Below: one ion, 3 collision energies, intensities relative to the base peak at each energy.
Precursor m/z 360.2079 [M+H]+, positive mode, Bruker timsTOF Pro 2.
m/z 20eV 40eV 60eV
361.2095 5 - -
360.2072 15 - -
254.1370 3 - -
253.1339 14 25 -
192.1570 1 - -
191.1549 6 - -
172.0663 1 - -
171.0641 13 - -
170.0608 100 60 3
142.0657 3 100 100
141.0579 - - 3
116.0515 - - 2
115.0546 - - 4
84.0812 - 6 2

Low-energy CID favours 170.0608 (C11H8NO+), whereas high-energy CID favours 142.0657 (C10H8N+).
For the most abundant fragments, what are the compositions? 253.1339 C16H17N2O+, 170.0608 C11H8NO+, 142.0657 C10H8N+
Candidate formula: C23H25N3O
Proposed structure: C1CC(CN(C)c2ccccc2)N(C(=O)Cc2cccc3cccnc23)C1
Proposed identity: 1-(2-{[methyl(phenyl)amino]methyl}pyrrolidin-1-yl)-2-(quinolin-8-yl)ethan-1-one
